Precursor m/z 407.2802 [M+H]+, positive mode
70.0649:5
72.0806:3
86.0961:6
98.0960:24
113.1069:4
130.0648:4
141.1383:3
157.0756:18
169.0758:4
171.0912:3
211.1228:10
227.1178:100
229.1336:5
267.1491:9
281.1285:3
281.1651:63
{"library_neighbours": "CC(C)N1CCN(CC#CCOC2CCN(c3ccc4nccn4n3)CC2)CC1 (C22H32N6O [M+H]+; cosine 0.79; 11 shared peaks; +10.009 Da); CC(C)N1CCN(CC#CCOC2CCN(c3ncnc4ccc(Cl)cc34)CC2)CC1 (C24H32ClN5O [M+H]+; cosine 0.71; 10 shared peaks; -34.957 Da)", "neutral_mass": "406.2733", "formula": "C25H34N4O", "groups": "tertiary amine, benzene ring, pyridine, piperidine, piperazine, alkyne", "smiles": "CC(C)N1CCN(CC#CCOC2CCN(c3ccnc4ccccc34)CC2)CC1", "instrument": "Orbitrap ID-X", "collision_energy": "NCE 60%"}
